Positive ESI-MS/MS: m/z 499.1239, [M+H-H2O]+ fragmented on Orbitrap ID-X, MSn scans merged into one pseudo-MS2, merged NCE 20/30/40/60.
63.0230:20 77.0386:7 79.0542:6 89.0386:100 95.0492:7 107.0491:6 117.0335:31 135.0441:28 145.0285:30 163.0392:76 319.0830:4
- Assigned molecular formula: C25H24O12
- Indicative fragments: 163.0392 = caffeoyl acylium; 77.0386 = phenyl
- Which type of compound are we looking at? Organic oxygen compounds > Organooxygen compounds > Alcohols and polyols
- Anyone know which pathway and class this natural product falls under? Shikimates and Phenylpropanoids / Phenylpropanoids (C6-C3) / Cinnamic acids and derivatives
- Which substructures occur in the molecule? carboxylic acid, ester, phenol, alcohol, benzene ring
- What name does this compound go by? Dicaffeoylquinic acid
- What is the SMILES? O=C(C=Cc1ccc(O)c(O)c1)OC1CC(O)(C(=O)O)CC(OC(=O)C=Cc2ccc(O)c(O)c2)C1O
